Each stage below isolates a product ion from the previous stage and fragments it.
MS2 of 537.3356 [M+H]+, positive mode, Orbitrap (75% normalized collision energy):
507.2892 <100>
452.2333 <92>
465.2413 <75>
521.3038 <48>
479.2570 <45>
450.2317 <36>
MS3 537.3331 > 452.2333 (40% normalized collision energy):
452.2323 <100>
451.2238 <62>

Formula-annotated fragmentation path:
C33H41N6O+ -(C6H13)-> C27H28N6O+
Formula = C33H40N6O
Smiles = CN1CCN(c2ccc3nc(-c4ccc5nc(-c6cc(C(C)(C)C)c(O)c(C(C)(C)C)c6)[nH]c5c4)[nH]c3c2)CC1
